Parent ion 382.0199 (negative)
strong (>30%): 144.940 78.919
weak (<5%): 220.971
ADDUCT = [M-H]-
NEUTRAL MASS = 383.0269
FORMULA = C18H14BrN3O2
SMILES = O=C(Nc1ccc2c(c1)COC2)c1cccc(-n2cc(Br)cn2)c1
INSTRUMENT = Bruker timsTOF Pro 2
COLLISION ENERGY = 60 eV
CCS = 189.5
